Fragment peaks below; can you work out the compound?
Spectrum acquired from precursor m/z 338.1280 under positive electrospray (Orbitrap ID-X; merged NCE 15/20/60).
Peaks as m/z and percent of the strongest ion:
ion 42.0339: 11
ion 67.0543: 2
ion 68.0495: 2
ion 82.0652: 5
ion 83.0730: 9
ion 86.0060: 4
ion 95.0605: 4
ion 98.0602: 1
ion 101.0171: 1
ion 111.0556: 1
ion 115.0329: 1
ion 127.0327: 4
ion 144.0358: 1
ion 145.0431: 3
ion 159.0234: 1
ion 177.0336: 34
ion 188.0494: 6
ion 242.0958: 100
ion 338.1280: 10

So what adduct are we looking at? [M+H]+
Neutral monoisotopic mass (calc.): 337.1209
Note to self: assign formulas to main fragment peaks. 242.0958 C10H16N3O2S+; 86.0060 C3H4NS+; 83.0730 C5H9N+; 82.0652 C5H8N+; 42.0339 C2H4N+
Any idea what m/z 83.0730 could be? C5H9N+
Which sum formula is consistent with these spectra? C14H19N5O3S
Rings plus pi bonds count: 8
Deduced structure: Cc1nc(S(=O)(=O)N2CCCC(Oc3ncccn3)C2)cn1C
